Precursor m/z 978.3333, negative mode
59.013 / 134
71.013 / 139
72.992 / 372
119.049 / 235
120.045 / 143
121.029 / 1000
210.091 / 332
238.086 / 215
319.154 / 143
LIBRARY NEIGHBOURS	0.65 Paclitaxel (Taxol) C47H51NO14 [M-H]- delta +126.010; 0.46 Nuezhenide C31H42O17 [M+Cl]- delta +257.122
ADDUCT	[M+Cl]-
FORMULA	C50H57NO17
PRECURSOR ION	C50H57ClNO17-
CLASS	Lipids and lipid-like molecules / Prenol lipids
NAME	10-Deacetyl-7-xylosyl Paclitaxel
SMILES	CC(=O)OC12COC1CC(OC1OCC(O)C(O)C1O)C1(C)C(=O)C(O)C3=C(C)C(OC(=O)C(O)C(NC(=O)c4ccccc4)c4ccccc4)CC(O)(C(OC(=O)c4ccccc4)C21)C3(C)C
REPORTED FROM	Taxus cuspidata, Taxus baccata, among others
INSTRUMENT	Orbitrap ID-X
COLLISION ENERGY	60% (normalized)
